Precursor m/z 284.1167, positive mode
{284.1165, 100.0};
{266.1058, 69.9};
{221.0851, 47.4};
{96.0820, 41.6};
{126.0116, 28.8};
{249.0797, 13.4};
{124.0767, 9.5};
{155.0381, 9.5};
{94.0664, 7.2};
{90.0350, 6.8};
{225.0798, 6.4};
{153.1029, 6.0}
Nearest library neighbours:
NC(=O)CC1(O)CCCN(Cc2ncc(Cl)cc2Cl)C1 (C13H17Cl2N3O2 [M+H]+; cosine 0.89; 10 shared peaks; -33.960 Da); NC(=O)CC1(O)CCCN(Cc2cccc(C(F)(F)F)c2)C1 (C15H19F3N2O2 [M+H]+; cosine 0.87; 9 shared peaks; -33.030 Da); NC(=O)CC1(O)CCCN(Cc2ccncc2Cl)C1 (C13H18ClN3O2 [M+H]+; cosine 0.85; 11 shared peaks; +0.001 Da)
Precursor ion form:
[M+H]+
Formulas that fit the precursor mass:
C10H19ClFN3O3 (-1.7 ppm), C13H18ClN3O2 (+2.4 ppm), C12H18N3O3P (+3.0 ppm); 22 CHNOPSFCl formulas within 10 ppm
Formula:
C13H18ClN3O2
Annotated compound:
2-{1-[(3-chloropyridin-2-yl)methyl]-3-hydroxypiperidin-3-yl}acetamide
Give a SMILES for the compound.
NC(=O)CC1(O)CCCN(Cc2ncccc2Cl)C1
Instrument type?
Bruker timsTOF Pro 2
CE:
stepped 20/40/60 eV
CCS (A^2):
161.3
